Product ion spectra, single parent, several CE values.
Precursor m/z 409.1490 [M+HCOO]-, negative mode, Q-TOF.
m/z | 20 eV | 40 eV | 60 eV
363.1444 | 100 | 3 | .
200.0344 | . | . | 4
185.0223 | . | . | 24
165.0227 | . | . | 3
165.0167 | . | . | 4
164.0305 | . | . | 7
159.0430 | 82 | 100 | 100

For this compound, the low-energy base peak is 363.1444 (C18H18F3N4O-) and the high-energy base peak is 159.0430 (C8H6F3-).
fragments: 363.1444 C18H18F3N4O-, 185.0223 C9H4F3O-, 159.0430 C8H6F3-
formula: C18H19F3N4O
smiles: O=C(Cc1ccc(C(F)(F)F)cc1)NC1CCN(c2ncccn2)CC1
name: N-[1-(pyrimidin-2-yl)piperidin-4-yl]-2-[4-(trifluoromethyl)phenyl]acetamide
